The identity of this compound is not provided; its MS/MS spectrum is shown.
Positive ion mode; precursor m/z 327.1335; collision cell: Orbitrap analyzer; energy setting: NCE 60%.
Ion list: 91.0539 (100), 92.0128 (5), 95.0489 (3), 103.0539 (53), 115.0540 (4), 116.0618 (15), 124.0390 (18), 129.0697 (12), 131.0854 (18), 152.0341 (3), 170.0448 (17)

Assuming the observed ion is [M+H]+, M is 327.1335 - 1.0073 = 326.1262 Da.
Formula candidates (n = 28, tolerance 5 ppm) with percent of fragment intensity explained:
C13H19ClN6O2 +1.3 ppm, 93%
C18H18N2O4 -1.3 ppm, 100%
C11H18N8O2S -3.4 ppm, 99%
C15H19FN2O5 -4.8 ppm, 100%
Tied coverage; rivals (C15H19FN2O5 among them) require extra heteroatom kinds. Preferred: C18H18N2O4, -1.3 ppm, RDBE 11.
Interpretation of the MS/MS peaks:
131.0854 C10H11+, loss of C8H8N2O4
129.0697 C10H9+, loss of C8H10N2O4
124.0390 C6H6NO2+, loss of C12H13NO2
116.0618 C9H8+, loss of C9H11N2O4
115.0540 C9H7+, loss of C9H12N2O4
103.0539 C8H7+, loss of C10H12N2O4
92.0128 C5H2NO+, loss of C13H17NO3
91.0539 C7H7+, loss of C11H12N2O4
So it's O(C)c1cc(C(=O)O)nc(C(=O)NCC2(c3ccccc3)CC2)c1, which fits C18H18N2O4.
